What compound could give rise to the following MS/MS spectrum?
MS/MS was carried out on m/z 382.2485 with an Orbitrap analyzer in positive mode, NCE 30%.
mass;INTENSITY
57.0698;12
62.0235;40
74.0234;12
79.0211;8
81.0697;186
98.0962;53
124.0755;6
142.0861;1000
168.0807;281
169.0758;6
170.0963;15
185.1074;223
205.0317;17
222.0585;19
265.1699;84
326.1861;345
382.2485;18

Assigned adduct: [M+H]+. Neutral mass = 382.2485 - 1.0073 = 381.2412 Da.
15 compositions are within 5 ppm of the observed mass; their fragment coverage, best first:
C23H31N3O2 -1.1 ppm, 98%
C14H33FN7O2P -1.3 ppm, 85%
C13H29F2N9O2 0.0 ppm, 76%
Fragments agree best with C23H31N3O2, which has 10 rings plus double bonds and a -1.1 ppm error.
Proposed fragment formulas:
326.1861 C19H24N3O2+, loss of butene (C4H8)
265.1699 C18H21N2+, loss of C5H11NO2
185.1074 C12H13N2+, loss of C11H19NO2
168.0807 C12H10N+, loss of C11H22N2O2
142.0861 C7H12NO2+, loss of C16H20N2
98.0962 C6H12N+, loss of C17H20N2O2
81.0697 C6H9+, loss of C17H23N3O2
62.0235 CH4NO2+, loss of C22H28N2
Assign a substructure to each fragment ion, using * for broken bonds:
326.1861 *OC(=O)NC1CCC(NCc2cccc(-c3ccncc3)c2)CC1
265.1699 *C1CCC(NCc2cccc(-c3ccncc3)c2)CC1
185.1074 *NCc1cccc(-c2ccncc2)c1
168.0807 *Cc1cccc(-c2ccncc2)c1
Identified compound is tert-Butyl ((1r,4r)-4-((3-(pyridin-4-yl)benzyl)amino)cyclohexyl)carbamate; C23H31N3O2; c1ccc(-c2ccncc2)cc1CNC1CCC(NC(=O)OC(C)(C)C)CC1
